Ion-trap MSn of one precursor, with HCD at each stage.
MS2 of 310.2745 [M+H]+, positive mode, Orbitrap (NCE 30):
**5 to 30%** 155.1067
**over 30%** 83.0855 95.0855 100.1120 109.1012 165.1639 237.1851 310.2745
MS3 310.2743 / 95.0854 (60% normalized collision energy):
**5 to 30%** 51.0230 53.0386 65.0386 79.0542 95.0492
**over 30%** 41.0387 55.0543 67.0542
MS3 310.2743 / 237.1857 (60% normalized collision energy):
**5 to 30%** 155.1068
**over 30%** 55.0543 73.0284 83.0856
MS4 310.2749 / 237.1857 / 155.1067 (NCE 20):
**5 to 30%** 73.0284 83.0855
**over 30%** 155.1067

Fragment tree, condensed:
C19H36NO2+, minus C12H25NO2 gives C7H11+
C19H36NO2+, minus C4H11N gives C15H25O2+, minus C6H10 gives C9H15O2+
{"formula": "C19H35NO2", "smiles": "C1CCCC(C(=O)OCCN(CC)CC)(C2CCCCC2)C1", "name": "dicyclomine"}
